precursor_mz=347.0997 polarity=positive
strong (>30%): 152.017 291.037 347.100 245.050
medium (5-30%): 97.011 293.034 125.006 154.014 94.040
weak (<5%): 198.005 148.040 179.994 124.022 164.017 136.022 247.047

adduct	[M+H]+
neutral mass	346.0922
candidate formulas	C16H18N4OS2 (+0.6 ppm), C9H15F4N6O2P (-1.7 ppm), C14H19ClN2O6 (-2.1 ppm), C20H20Cl2O (+9.5 ppm); 98 CHNOPSFCl formulas within 10 ppm
formula	C16H18N4OS2
precursor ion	C16H19N4OS2+
groups	thioether; thiophene; pyrazole; pyrimidine
smiles	CC(C)(C)n1cc(-c2nc3sc4c(c3c(=O)[nH]2)CCSC4)cn1
instrument	Bruker timsTOF Pro 2
collision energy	20/40/60 eV combined
ccs	188.2
